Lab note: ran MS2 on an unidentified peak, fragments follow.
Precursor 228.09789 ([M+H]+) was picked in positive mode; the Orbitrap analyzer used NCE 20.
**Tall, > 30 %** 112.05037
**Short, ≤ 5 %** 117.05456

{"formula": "C9H13N3O4", "groups": "alcohol, pyrimidine", "smiles": "Nc1ccn(C2CC(O)C(CO)O2)c(=O)n1"}
